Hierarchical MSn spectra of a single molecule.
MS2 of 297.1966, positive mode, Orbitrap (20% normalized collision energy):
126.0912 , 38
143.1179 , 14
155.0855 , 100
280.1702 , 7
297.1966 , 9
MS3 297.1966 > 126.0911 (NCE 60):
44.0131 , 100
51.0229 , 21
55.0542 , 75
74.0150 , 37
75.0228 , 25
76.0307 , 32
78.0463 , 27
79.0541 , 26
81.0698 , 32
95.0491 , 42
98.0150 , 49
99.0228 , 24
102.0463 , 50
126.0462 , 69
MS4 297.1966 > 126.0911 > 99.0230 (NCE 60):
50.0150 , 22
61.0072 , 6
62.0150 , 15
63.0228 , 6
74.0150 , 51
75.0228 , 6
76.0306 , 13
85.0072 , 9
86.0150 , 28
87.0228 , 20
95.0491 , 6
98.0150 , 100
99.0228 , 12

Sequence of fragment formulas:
C19H25N2O+ -(C12H13N)-> C7H12NO+
Adduct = [M+H]+
Formula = C19H24N2O
Smiles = N(C(=O)C1CCCC1CN)C(C)c1cccc2ccccc12
